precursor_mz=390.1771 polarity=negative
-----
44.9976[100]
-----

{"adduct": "[M+HCOO]-", "formula": "C17H23N5O3", "groups": "urea, pyrrolidine, furan", "smiles": "CCCOc1nccnc1N1CCC(NC(=O)NCc2ccco2)C1", "name": "1-[(FURAN-2-YL)METHYL]-3-[1-(3-PROPOXYPYRAZIN-2-YL)PYRROLIDIN-3-YL]UREA", "instrument": "Orbitrap ID-X", "collision_energy": "15% (normalized)"}
